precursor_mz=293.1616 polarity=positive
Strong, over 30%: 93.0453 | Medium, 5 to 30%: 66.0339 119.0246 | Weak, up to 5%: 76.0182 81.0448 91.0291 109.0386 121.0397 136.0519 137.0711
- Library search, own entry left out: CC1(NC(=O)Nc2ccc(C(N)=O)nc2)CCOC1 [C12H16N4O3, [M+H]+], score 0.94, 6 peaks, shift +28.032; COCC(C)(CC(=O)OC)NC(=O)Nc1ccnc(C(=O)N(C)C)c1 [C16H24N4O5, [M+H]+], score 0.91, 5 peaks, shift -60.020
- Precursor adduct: [M+H]+
- Which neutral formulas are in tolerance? C14H20N4O3 (+2.7 ppm), C9H21ClN8O (+5.6 ppm), C9H20F4N4O2 (+7.1 ppm); 15 CHNOPSFCl formulas within 10 ppm
- Chemical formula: C14H20N4O3
- Deduce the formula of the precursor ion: C14H21N4O3+
- Fragmentation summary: 119.0246 C6H3N2O+; 93.0453 C5H5N2+; 91.0291 C5H3N2+; 66.0339 C4H4N+
- Neutral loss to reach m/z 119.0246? C8H18N2O2
- Deduced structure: CC1(C)CC(NC(=O)Nc2ccc(C(N)=O)nc2)CCO1
- Instrument: Bruker timsTOF Pro 2
- Energy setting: 60 eV
- CCS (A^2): 179.8
